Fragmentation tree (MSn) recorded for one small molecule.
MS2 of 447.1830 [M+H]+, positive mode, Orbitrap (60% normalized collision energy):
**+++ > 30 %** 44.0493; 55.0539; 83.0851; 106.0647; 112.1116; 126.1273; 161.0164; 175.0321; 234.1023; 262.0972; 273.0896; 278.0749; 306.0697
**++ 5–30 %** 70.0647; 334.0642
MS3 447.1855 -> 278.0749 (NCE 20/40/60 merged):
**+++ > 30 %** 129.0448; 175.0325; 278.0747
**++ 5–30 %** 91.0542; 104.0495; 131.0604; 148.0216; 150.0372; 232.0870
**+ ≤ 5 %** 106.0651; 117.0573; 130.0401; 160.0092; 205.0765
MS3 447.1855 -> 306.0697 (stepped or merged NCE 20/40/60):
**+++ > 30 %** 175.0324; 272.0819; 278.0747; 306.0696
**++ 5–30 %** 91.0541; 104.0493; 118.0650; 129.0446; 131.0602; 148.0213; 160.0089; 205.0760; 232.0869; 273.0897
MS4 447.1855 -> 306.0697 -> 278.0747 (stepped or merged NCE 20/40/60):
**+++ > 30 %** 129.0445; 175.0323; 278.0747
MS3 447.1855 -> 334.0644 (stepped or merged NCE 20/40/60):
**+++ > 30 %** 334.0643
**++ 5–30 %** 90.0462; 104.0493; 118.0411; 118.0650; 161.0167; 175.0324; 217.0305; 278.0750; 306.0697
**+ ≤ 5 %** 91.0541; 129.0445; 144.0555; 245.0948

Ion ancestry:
C25H27N4O2S+ -(C9H15NO2)-> C16H12N3S+
C25H27N4O2S+ -(C8H15NO)-> C17H12N3OS+ -(CO)-> C16H12N3S+
C25H27N4O2S+ -(C7H15N)-> C18H12N3O2S+
formula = C25H26N4O2S
smiles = C1CCCC(N(C)C(=O)CSC2=Nc3ccccc3C3=NC(c4ccccc4)C(=O)N23)C1
name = N-cyclohexyl-N-methyl-2-({3-oxo-2-phenyl-2H,3H-imidazo[1,2-c]quinazolin-5-yl}sulfanyl)acetamide
